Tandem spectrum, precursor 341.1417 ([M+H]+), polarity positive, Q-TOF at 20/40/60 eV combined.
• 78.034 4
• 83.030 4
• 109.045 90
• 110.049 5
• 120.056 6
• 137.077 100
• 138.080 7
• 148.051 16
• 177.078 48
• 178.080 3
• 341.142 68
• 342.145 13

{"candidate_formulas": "C20H21ClN2O (+0.5 ppm), C11H17FN10S (+0.5 ppm), C18H17FN4O2 (+2.6 ppm), C10H21FN6O4S (+4.5 ppm), C15H18F6N2 (-8.8 ppm); 61 CHNOPSFCl formulas within 10 ppm", "formula": "C18H17FN4O2", "fragments": "137.077 C9H10F+, 120.056 C6H6N3+, 109.045 C7H6F+", "smiles": "CC(C)(C(=O)NCc1nc(-c2ccccn2)no1)c1cccc(F)c1"}
